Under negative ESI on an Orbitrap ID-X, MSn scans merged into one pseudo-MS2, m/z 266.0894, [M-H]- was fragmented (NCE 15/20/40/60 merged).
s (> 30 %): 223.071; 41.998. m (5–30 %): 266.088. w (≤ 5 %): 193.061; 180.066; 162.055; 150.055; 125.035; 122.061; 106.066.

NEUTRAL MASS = 267.0968
CANDIDATE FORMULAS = C10H13N5O4 (-0.3 ppm), C10H21NO3S2 (+1.5 ppm), C10H19ClFN3S (-2.1 ppm); 9 CHNOPSFCl formulas within 5 ppm
FORMULA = C10H13N5O4
PRECURSOR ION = C10H12N5O4-
FRAGMENTS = 223.071 C10H11N2O4-, 150.055 C8H8NO2-, 41.998 CNO-
SMILES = Cc1cn(C2CC(N=[N+]=[N-])C(CO)O2)c(=O)[nH]c1=O
NAME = zidovudine [azt]
